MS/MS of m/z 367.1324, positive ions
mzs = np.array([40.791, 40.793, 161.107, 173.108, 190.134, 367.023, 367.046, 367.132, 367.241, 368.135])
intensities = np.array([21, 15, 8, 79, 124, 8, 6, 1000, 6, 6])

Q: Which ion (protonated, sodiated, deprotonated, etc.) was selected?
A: [M+H]+
Q: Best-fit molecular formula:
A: C20H19ClN4O
Q: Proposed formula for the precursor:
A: C20H20ClN4O+
Q: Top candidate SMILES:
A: CCCn1cnc2cc(CNC(=O)c3cc4cc(Cl)ccc4[nH]3)ccc21
Q: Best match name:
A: 5-CHLORO-N-[(1-PROPYL-1H-1,3-BENZODIAZOL-5-YL)METHYL]-1H-INDOLE-2-CARBOXAMIDE
Q: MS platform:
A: Orbitrap ID-X
Q: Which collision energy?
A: 20% (normalized)
